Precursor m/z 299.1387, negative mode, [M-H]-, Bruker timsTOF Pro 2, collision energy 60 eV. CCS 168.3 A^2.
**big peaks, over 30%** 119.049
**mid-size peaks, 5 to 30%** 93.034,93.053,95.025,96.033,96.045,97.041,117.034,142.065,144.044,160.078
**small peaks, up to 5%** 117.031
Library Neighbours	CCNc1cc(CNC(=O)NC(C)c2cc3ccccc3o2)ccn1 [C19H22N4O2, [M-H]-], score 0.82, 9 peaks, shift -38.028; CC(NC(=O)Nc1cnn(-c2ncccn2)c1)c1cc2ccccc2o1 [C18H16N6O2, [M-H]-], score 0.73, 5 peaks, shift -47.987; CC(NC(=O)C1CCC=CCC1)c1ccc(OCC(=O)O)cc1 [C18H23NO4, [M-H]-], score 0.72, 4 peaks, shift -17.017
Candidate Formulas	C12H20F4N2O2 (-0.4 ppm), C17H23ClF2 (+1.1 ppm), C11H21N6O2P (-1.3 ppm), C17H20N2O3 (-4.7 ppm), C10H20N8OS (-7.0 ppm); 30 CHNOPSFCl formulas within 10 ppm
Formula	C17H20N2O3
Fragments	119.049 C8H7O-, 117.034 C8H5O-, 96.033 C4H4N2O-
Smiles	CC(NC(=O)NC1C=CC(CO)C1)c1cc2ccccc2o1
